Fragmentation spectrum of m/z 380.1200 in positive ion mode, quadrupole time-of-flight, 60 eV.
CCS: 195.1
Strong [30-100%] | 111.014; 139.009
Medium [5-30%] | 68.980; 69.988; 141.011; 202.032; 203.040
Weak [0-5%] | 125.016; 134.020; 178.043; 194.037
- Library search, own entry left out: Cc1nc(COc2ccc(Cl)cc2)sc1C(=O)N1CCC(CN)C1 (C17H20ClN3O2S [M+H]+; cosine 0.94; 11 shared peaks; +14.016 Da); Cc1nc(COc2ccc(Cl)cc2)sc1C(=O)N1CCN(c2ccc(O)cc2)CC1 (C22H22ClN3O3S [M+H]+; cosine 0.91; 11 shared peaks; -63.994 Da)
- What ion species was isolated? [M+H]+
- Possible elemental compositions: C11H21F4N5OS2 (+0.9 ppm), C18H22ClN3O2S (+1.6 ppm), C13H28ClFNO4PS (-5.8 ppm), C18H19ClFN3O3 (+7.5 ppm), C14H23ClF4NO2P (+9.5 ppm); 126 CHNOPSFCl formulas within 10 ppm
- Formula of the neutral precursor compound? C18H22ClN3O2S
- MS2 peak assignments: 202.032 C11H8NOS+, 125.016 C5H5N2S+, 111.014 C5H5NS+
- Detected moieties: amide; secondary amine; benzene ring; pyrrolidine; thiazole; aryl chloride
- Structural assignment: CNCC1CCN(C(=O)c2sc(COc3ccc(Cl)cc3)nc2C)C1
